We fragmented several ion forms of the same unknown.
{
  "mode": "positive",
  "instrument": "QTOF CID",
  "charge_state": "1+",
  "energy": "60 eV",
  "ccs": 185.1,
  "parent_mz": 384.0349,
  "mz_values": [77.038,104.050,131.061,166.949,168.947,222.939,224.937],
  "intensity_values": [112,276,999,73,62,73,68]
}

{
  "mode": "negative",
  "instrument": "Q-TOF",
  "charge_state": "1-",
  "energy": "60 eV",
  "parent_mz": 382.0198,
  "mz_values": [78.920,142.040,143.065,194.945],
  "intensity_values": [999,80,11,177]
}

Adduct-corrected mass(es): 383.0276 from 384.0349 as [M+H]+, 383.0271 from 382.0198 as [M-H]-.
FORMULA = C18H14BrN3O2
FRAGMENTS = from the [M-H]- precursor, 194.945 C8H4BrO-; 142.040 C8H4N3-; 78.920 Br-
SMILES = CN(Cc1nc2ccccc2[nH]1)C(=O)c1cc2cccc(Br)c2o1
NAME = N-[(1H-1,3-benzodiazol-2-yl)methyl]-7-bromo-N-methyl-1-benzofuran-2-carboxamide
